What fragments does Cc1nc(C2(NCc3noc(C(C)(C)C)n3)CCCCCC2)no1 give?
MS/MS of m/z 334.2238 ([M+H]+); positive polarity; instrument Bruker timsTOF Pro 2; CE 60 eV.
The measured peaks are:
[67.0547, 401] C5H7+ / [77.0390, 327] / [79.0548, 190] / [82.0655, 113] / [91.0545, 327] C7H7+ / [92.0498, 102] / [93.0704, 594] C7H9+ / [94.0658, 96] / [95.0608, 162] C5H7N2+ / [95.0859, 999] C7H11+ / [103.0548, 108] / [109.0763, 240] C6H9N2+ / [120.0812, 295] / [124.1125, 413] C8H14N+ / [137.1081, 464] C8H13N2+
